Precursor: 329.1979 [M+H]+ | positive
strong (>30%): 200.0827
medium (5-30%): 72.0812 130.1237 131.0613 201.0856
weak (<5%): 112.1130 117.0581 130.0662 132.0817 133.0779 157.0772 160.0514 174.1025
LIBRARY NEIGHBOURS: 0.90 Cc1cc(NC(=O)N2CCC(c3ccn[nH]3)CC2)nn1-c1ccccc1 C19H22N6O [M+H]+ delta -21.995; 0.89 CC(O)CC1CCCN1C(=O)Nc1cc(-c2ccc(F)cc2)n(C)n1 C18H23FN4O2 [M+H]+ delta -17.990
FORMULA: C18H24N4O2
PRECURSOR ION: C18H25N4O2+
FRAGMENTS: 200.0827 C11H10N3O+; 130.1237 C7H16NO+; 72.0812 C4H10N+
RDBE: 9
SMILES: Cc1cc(NC(=O)N2CC(C)(C)OCC2C)nn1-c1ccccc1
INSTRUMENT: Bruker timsTOF Pro 2
COLLISION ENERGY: 40 eV
CCS: 186.2
